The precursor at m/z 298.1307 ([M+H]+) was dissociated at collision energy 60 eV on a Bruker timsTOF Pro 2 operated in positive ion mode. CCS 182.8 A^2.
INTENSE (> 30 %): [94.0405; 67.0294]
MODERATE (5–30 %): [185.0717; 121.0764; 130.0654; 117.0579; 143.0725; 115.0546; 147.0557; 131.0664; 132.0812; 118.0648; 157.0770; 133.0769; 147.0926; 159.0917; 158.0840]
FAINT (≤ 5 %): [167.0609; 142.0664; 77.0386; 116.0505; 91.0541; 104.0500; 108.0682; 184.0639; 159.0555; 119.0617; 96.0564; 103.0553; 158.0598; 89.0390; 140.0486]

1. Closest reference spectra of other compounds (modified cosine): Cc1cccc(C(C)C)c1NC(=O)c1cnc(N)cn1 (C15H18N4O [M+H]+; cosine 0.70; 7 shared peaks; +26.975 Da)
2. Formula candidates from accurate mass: C13H20N3O3P (-2.7 ppm), C15H15N5O2 (+2.9 ppm), C10H16ClN9 (+5.7 ppm); 26 CHNOPSFCl formulas within 10 ppm
3. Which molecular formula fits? C15H15N5O2
4. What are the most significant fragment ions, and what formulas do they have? 185.0717 C11H9N2O+, 130.0654 C9H8N+, 121.0764 C7H9N2+, 117.0579 C8H7N+, 94.0405 C4H4N3+
5. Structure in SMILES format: Nc1nccnc1C(=O)Nc1ccc2c(c1)CCCC(=O)N2
